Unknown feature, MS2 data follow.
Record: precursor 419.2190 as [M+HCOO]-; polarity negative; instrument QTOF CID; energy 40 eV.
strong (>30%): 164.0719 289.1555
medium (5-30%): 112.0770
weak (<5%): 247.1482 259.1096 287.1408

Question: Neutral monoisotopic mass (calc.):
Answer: 374.2206
Question: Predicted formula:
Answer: C21H30N2O4
Question: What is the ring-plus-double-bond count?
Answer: 8
Question: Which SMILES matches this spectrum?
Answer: CCOc1ccc(C(=O)N2CCC(NC(=O)CC3(O)CCCC3)CC2)cc1
